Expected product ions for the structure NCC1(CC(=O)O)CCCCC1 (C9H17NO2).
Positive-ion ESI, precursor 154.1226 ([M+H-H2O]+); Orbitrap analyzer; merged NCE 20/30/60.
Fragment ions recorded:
Abundant (above 30% of base peak): [154.1226 [C9H16NO+], 55.0177 [C3H3O+], 137.0960 [C9H13O+]]
Less abundant (5-30%): [67.0540 [C5H7+], 119.0852 [C9H11+], 95.0853 [C7H11+], 91.0540, 55.0541 [C4H7+]]
